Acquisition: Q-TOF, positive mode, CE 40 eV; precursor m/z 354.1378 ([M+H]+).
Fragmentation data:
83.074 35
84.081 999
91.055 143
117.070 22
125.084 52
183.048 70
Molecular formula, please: C17H23NO5S. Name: 1-[2-(3-phenylpropanesulfonyl)acetyl]piperidine-2-carboxylic acid. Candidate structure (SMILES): O=C(O)C1CCCCN1C(=O)CS(=O)(=O)CCCc1ccccc1.
